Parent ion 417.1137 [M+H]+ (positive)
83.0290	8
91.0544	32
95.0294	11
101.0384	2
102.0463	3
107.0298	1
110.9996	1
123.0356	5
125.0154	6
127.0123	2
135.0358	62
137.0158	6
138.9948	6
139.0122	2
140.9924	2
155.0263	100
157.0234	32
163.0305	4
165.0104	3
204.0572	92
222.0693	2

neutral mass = 416.1051
candidate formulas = C15H27Cl2F4O2P (+0.6 ppm), C18H17FN6O3S (-0.6 ppm), C20H18ClFN4O3 (+3.1 ppm), C13H21FN2O12 (-3.4 ppm); 241 CHNOPSFCl formulas within 10 ppm
formula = C20H18ClFN4O3
precursor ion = C20H19ClFN4O3+
fragments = 155.0263 C8H8ClO+; 137.0158 C8H6Cl+; 125.0154 C7H6Cl+; 95.0294 C6H4F+; 91.0544 C7H7+
diagnostic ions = 125.0154 = chlorobenzyl; 91.0544 = benzyl/tropylium
groups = ester; amide; methoxy; benzene ring; aryl fluoride; aryl chloride
smiles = COC(=O)CC(NC(=O)c1nc(C)n(-c2ccc(F)cc2)n1)c1ccc(Cl)cc1
instrument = Bruker timsTOF Pro 2
collision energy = 60 eV
ccs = 204.8
